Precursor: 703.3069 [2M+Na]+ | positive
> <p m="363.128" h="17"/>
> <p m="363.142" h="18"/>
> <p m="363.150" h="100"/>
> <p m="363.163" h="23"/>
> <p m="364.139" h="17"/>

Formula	C20H21FN2O2
Precursor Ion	C40H42F2N4NaO4+
Instrument	Bruker timsTOF Pro 2
Collision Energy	stepped 20/40 eV
Ccs	260.9
